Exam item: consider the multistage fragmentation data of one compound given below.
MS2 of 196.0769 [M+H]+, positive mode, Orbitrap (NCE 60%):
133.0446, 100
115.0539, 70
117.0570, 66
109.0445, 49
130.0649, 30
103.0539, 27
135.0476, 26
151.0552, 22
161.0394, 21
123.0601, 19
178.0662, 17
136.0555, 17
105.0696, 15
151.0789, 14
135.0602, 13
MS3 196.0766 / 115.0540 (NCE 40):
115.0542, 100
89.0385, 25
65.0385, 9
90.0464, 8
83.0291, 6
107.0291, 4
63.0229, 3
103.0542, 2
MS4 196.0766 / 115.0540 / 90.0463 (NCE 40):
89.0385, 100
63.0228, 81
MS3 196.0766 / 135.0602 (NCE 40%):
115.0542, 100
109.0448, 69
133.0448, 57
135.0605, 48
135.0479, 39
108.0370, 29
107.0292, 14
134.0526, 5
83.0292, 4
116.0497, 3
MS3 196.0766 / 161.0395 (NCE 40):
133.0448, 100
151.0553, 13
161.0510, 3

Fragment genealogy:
C10H11FNO2+, minus CH4FNO2 gives C9H7+, minus C2H gives C7H6+
C10H11FNO2+, minus CH3NO2 gives C9H8F+
C10H11FNO2+, minus H5NO gives C10H6FO+
Q: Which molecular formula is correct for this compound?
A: C10H10FNO2
Q: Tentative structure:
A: O=C(O)c1cc(F)cc2c1CNCC2
